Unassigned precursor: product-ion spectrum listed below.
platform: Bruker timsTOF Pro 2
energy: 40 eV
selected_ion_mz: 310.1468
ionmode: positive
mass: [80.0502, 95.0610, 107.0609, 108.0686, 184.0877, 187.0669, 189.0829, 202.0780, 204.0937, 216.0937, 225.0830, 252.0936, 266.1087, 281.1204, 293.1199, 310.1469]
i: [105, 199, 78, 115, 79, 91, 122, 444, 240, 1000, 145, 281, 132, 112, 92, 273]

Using [M+H]+, the arithmetic 310.1468 - 1.0073 gives 309.1395 Da for M.
Within 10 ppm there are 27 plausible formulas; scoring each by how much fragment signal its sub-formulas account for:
C17H16FN5 +1.8 ppm, 100%
C10H24N5O2PS +2.2 ppm, 100%
C9H20FN7O2S +3.9 ppm, 100%
Tied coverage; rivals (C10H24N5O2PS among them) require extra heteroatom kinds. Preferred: C17H16FN5, +1.8 ppm, RDBE 12.
Taking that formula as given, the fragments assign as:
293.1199 C17H14FN4+, loss of ammonia (H3N)
216.0937 C12H11FN3+, loss of C5H6N2
204.0937 C11H11FN3+, loss of C6H6N2
202.0780 C11H9FN3+, loss of C6H8N2
189.0829 C11H10FN2+, loss of C6H7N3
187.0669 C11H8FN2+, loss of C6H9N3
184.0877 C11H10N3+, loss of C6H7FN2
107.0609 C6H7N2+, loss of C11H10FN3
95.0610 C5H7N2+, loss of C12H10FN3
Which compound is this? 4-(2-fluorophenyl)-5-methyl-N-[(6-methylpyrimidin-4-yl)methyl]pyrimidin-2-amine, C17H16FN5, SMILES Cc1cc(CNc2ncc(C)c(-c3ccccc3F)n2)ncn1.
